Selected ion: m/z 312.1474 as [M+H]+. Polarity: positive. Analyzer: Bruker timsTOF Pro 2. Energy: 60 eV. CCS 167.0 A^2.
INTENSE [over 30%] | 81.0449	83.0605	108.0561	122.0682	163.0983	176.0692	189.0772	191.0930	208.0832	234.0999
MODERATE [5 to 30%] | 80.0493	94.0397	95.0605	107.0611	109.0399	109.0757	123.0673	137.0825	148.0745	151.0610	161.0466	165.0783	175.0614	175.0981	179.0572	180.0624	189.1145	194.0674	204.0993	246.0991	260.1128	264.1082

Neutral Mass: 311.1394
Formula: C13H18FN5O3
Name: 8-[3-fluoro-3-(hydroxymethyl)piperidin-1-yl]-3,7-dimethyl-2,3,6,7-tetrahydro-1H-purine-2,6-dione
Smiles: Cn1c(N2CCCC(F)(CO)C2)nc2c1c(=O)[nH]c(=O)n2C
